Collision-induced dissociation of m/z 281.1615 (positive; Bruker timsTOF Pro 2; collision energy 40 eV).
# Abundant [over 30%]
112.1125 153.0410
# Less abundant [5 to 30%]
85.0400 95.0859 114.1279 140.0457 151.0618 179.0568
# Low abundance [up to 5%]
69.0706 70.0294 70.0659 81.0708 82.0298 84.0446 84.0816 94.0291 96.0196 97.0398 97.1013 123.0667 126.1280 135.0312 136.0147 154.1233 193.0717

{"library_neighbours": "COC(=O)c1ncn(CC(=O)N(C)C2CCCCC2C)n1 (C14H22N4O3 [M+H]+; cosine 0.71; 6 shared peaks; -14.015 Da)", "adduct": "[M+H]+", "candidate_formulas": "C10H21FN4O4 (-1.6 ppm), C13H20N4O3 (+2.4 ppm), C11H22F2N4S (+3.2 ppm), C11H25N2O4P (-3.5 ppm), C10H24N4O3S (-9.6 ppm); 12 CHNOPSFCl formulas within 10 ppm", "formula": "C13H20N4O3", "groups": "ester; amide; methoxy; piperidine", "smiles": "COC(=O)c1cn(CC(=O)N2C(C)CCCC2C)nn1"}
